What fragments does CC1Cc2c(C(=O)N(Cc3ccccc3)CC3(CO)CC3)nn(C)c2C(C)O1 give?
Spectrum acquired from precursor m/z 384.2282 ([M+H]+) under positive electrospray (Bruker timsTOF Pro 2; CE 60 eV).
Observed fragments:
mz: 149.0718; 91.0545; 193.0981; 80.0498; 94.0656; 135.0923; 65.0391; 173.0720
RA: 100; 65; 26; 3; 3; 3; 2; 2
ann: C8H9N2O+; C7H7+; C10H13N2O2+; C5H6N+; C6H8N+; C8H11N2+; C5H5+; C10H9N2O+
Ion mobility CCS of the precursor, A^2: 196.3
